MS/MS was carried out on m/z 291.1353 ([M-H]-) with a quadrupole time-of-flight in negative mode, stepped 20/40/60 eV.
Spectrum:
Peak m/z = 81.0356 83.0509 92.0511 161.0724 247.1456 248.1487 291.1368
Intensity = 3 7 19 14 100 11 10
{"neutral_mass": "292.1423", "precursor_ion": "C15H19N2O4-", "formula": "C15H20N2O4", "groups": "carboxylic acid, amide, pyridine", "smiles": "Cc1nc(C(=O)NCCOC2CCCC2)ccc1C(=O)O"}
